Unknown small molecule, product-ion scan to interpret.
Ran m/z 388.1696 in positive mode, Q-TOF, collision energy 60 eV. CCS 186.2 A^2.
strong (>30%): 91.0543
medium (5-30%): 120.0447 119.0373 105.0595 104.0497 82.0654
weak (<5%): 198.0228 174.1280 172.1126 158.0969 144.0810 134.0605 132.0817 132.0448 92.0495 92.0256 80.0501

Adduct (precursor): [M+H]+. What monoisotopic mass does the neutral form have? 387.1617. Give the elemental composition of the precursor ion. C20H26N3O3S+. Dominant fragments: 120.0447 C7H6NO+, 119.0373 C7H5NO+, 91.0543 C7H7+. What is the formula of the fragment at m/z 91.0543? C7H7+. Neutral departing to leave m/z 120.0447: C13H20N2O2S. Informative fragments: 91.0543 = benzyl/tropylium. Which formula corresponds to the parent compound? C20H25N3O3S. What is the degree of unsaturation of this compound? 10. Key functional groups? amide; tertiary amine; aniline nitrogen; sulfonamide; benzene ring; piperidine. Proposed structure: CS(=O)(=O)Nc1ccccc1C(=O)NC1CCN(Cc2ccccc2)CC1.
